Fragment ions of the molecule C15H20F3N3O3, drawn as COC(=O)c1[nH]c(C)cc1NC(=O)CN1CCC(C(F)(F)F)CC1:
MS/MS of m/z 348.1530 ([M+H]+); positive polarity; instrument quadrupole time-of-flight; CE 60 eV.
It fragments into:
**HIGH** 166.084
**MID** 97.045 103.036
**LOW** 77.020 123.042
